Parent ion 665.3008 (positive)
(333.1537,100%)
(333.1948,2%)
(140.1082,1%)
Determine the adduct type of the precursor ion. [2M+H]+
neutral_monoisotopic_mass: 332.1460
Formula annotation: C14H19F3N4O2
Q: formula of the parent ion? C28H39F6N8O4+
What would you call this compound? N-(1-acetylazepan-4-yl)-1-methyl-5-(trifluoromethyl)-1H-pyrazole-3-carboxamide
Structure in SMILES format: n1(C)nc(C(=O)NC2CCCN(C(C)=O)CC2)cc1C(F)(F)F
Which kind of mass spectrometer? Bruker timsTOF Pro 2
Which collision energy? 20 eV
CCS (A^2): 237.4
